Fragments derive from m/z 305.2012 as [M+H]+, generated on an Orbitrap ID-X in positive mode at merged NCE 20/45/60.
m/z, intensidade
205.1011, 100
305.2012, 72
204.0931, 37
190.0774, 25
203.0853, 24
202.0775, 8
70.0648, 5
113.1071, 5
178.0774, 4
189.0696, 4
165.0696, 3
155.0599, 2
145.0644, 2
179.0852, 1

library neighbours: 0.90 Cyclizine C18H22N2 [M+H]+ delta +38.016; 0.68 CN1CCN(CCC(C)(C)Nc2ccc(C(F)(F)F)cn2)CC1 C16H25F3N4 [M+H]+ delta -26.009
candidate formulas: C21H24N2 (-0.1 ppm), C11H22F2N8 (+1.2 ppm), C13H28N4O2S (+2.1 ppm), C8H23F3N8O (-2.5 ppm); 6 CHNOPSFCl formulas within 5 ppm
formula: C21H24N2
precursor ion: C21H25N2+
fragments: 205.1011 C16H13+; 204.0931 C16H12+; 203.0853 C16H11+; 202.0775 C16H10+; 190.0774 C15H10+
smiles: c1cccc2c1C(CN1CCN(C)CC1)c1ccccc1C=C2
